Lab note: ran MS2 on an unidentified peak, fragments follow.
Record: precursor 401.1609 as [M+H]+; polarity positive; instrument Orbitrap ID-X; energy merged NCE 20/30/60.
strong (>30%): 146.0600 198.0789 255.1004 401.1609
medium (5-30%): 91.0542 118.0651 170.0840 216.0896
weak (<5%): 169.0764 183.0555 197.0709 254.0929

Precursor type [M+H]+; M(neutral) = 401.1609 - 1.0073 = 400.1536 Da.
The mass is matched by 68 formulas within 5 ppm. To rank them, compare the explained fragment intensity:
C23H20N4O3 +0.2 ppm, 100%
C13H18F2N10O3 +1.2 ppm, 100%
C18H21ClN8O +2.3 ppm, 100%
C20H21FN4O4 -2.6 ppm, 100%
Fragment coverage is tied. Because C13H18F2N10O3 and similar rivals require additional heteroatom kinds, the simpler C23H20N4O3 is chosen (+0.2 ppm; RDBE 16).
Explaining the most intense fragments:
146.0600 C9H8NO+, loss of C14H13N3O2
118.0651 C8H8N+, loss of C15H13N3O3
91.0542 C7H7+, loss of C16H14N4O3; benzyl/tropylium
Substructure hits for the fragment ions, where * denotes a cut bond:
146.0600 *C1C(=O)N(C)c2ccccc21
Compound: CN1C(=O)C(c2c(-c3ccccc3)[nH]c3c2c(=O)n(C)c(=O)n3C)c2ccccc21; Formula: C23H20N4O3
